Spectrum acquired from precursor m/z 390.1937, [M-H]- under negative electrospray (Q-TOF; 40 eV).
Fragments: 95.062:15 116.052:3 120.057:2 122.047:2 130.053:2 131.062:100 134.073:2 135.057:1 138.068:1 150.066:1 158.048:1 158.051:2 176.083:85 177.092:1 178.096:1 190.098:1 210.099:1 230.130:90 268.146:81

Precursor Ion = C22H24N5O2-
Formula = C22H25N5O2
Groups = amide; benzene ring; pyrrolidine; imidazole
Smiles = CCc1nc(C(=O)N2CC3CCCC3(c3nc(Cc4ccccc4)no3)C2)c[nH]1
